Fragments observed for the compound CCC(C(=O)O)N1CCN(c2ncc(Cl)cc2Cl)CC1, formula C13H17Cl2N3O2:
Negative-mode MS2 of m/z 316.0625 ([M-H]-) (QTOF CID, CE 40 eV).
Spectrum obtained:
tall, over 30%: m/z 124.9913 [C5H2ClN2-] 153.0222 [C7H6ClN2-] 160.9672 [C5H3Cl2N2-] 167.0380 [C8H8ClN2-] 186.9841 [C7H5Cl2N2-] 272.0733 [C12H16Cl2N3-]
medium, 5 to 30%: m/z 82.0662 [C5H8N-] 126.0113 127.0069 [C5H4ClN2-] 131.0622 [C8H7N2-]
short, up to 5%: m/z 141.0232 [C6H6ClN2-] 151.0062 [C7H4ClN2-]
Collision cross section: 177.8
